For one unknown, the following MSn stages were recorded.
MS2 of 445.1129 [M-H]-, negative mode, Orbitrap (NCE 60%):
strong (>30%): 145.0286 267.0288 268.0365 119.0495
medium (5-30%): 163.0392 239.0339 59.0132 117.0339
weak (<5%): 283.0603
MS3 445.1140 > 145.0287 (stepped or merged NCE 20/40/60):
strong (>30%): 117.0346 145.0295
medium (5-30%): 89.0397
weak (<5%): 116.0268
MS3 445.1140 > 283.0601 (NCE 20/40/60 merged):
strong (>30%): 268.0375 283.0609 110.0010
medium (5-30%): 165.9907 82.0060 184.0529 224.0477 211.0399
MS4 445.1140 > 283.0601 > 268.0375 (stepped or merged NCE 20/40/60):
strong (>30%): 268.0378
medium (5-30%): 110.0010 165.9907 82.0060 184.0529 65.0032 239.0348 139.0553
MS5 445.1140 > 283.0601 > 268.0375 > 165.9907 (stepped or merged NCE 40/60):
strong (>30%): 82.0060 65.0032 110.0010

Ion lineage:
C22H21O10- -(C13H16O8)-> C9H5O2-
C22H21O10- -(C6H10O5)-> C16H11O5- -(CH3)-> C15H8O5-
Top-ranked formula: C22H22O10. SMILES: COc1c(OC2OC(CO)C(O)C(O)C2O)cc2oc(-c3ccccc3)cc(=O)c2c1O. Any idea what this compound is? Oroxylin 7-O-glucoside.
